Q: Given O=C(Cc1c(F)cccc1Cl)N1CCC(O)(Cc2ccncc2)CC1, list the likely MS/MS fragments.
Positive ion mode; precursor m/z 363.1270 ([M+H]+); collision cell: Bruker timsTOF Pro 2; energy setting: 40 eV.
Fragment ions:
94.066=100;188.028=15;143.006=15;146.097=11;175.123=9;158.097=7;93.058=6;345.117=3
